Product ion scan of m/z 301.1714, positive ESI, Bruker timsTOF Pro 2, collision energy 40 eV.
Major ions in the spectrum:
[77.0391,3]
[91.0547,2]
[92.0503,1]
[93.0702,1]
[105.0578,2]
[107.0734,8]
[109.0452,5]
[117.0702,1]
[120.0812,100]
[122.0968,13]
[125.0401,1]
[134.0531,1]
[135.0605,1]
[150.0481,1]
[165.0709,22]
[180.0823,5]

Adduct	[M+H]+
Formula	C18H21FN2O
Smiles	COc1ccc2c(c1F)CCC2NCc1cnc(C)cc1C
